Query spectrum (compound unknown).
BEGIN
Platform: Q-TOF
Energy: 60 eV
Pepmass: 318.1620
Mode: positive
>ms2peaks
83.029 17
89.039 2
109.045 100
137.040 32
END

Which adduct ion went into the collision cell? [M+H]+. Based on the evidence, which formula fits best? C17H20FN3O2. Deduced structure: c1cc(F)cc(C)c1C(=O)NC1CCC(Cc2nnc(C)o2)C1. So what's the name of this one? 4-fluoro-2-methyl-N-[(1S,3R)-3-[(5-methyl-1,3,4-oxadiazol-2-yl)methyl]cyclopentyl]benzamide.
